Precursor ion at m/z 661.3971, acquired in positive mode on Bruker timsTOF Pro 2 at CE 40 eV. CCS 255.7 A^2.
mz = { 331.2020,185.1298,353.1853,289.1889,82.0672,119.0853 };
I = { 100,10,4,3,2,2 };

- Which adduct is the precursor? [2M+H]+
- Which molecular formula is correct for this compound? C19H26N2O3
- Top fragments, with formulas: 331.2020 C19H27N2O3+; 185.1298 C9H17N2O2+
- Proposed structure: CCc1ccccc1CC(=O)N1CCC2OCCN(C(C)=O)C2C1
